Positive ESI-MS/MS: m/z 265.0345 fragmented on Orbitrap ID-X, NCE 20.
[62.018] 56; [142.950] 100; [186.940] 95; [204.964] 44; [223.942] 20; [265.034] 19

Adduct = [M+Na]+
Neutral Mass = 242.0458
Candidate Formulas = C8H7FN4O4 (+0.6 ppm), C9H11N2O4P (-1.5 ppm), C10H11ClN2O3 (-2.2 ppm), C7H14O7S (-3.1 ppm); 9 CHNOPSFCl formulas within 5 ppm
Formula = C10H11ClN2O3
